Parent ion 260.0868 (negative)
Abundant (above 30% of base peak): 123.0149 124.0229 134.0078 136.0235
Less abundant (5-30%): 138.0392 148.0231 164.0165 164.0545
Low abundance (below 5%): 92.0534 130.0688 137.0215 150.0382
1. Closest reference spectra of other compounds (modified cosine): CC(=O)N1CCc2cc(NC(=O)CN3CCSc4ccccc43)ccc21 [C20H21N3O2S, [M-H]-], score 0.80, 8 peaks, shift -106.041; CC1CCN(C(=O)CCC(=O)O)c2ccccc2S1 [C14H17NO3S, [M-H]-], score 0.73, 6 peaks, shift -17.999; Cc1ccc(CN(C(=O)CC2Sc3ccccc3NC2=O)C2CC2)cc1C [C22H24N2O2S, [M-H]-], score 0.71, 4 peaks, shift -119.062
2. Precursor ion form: [M-H]-
3. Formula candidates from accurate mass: C13H15N3OS (+1.9 ppm), C11H20NO2PS (-4.4 ppm), C12H20ClNOS (-5.1 ppm); 23 CHNOPSFCl formulas within 10 ppm
4. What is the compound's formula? C13H15N3OS
5. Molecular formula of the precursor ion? C13H14N3OS-
6. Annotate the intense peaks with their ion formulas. 136.0235 C7H6NS-; 134.0078 C7H4NS-; 123.0149 C6H5NS-
7. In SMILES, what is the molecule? N#CCCNC(=O)CN1CCSc2ccccc21
8. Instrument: Bruker timsTOF Pro 2
9. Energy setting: 40 eV
10. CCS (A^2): 156.8
